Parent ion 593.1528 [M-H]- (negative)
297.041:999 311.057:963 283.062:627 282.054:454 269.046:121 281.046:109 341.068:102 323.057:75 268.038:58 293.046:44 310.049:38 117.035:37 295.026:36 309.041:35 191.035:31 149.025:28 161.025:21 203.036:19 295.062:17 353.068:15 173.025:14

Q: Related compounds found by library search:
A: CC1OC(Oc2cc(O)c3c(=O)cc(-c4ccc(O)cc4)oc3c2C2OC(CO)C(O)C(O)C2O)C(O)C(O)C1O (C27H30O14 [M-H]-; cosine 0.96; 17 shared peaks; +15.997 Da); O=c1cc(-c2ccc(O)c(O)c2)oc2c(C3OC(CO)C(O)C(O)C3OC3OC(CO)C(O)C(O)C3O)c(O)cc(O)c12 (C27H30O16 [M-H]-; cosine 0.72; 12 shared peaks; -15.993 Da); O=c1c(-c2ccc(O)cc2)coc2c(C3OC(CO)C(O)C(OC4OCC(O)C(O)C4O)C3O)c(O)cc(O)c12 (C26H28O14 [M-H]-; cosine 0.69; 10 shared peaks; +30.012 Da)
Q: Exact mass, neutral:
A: 594.1585
Q: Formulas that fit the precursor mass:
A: C27H30O15 (+2.7 ppm), C16H36ClFN4O14S (-3.5 ppm), C22H34ClF3N2O9S (-4.2 ppm); 450 CHNOPSFCl formulas within 5 ppm
Q: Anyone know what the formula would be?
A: C27H30O15
Q: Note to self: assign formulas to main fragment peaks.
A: 341.068 C18H13O7-, 323.057 C18H11O6-, 311.057 C17H11O6-, 297.041 C16H9O6-, 283.062 C16H11O5-, 282.054 C16H10O5-, 281.046 C16H9O5-, 269.046 C15H9O5-
Q: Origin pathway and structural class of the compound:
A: Shikimates and Phenylpropanoids; Flavonoids; Flavones
Q: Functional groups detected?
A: phenol, alcohol, glycoside, benzene ring
Q: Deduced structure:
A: O=c1cc(-c2ccc(O)cc2)oc2cc(OC3OC(CO)C(O)C(O)C3O)c(C3OC(CO)C(O)C(O)C3O)c(O)c12
Q: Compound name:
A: Saponarin
Q: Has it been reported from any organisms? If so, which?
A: Plagiomnium cuspidatum, Hordeum vulgare and 2 more
Q: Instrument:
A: Orbitrap ID-X
Q: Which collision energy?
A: NCE 60
